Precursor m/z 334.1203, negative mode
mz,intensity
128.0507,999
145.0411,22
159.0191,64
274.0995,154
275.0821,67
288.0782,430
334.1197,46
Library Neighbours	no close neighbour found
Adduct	[M-H]-
Candidate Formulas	C13H22ClF4NO2 (+0.2 ppm), C19H17N3O3 (+1.7 ppm), C16H21N3O3S (-8.3 ppm); 58 CHNOPSFCl formulas within 10 ppm
Formula	C19H17N3O3
Smiles	C(=O)(OC)N(C)c1ccc(NC(=O)c2cccc3ncccc23)cc1
Instrument	Bruker timsTOF Pro 2
Collision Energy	40 eV
Ccs	188.4
